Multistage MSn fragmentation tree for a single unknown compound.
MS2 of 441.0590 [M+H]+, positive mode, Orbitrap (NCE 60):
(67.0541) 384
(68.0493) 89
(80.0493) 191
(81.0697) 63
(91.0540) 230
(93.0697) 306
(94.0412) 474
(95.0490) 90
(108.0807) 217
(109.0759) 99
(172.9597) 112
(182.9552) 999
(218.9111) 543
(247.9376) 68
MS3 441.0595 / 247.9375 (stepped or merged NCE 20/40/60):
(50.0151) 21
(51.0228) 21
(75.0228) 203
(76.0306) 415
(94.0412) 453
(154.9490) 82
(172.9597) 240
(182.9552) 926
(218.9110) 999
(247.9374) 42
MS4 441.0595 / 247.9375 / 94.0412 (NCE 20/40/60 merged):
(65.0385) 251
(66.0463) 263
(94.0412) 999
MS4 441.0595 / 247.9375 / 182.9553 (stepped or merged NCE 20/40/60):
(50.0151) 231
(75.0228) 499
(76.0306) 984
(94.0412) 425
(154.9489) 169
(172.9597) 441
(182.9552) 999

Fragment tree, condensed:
C17H22BrN4O3S+, minus C10H15N3O gives C7H7BrNO2S+
{"formula": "C17H21BrN4O3S", "smiles": "O(C)Cc1cn(C2CC3CCC(C2)N3S(=O)(=O)c2ccccc2Br)nn1"}
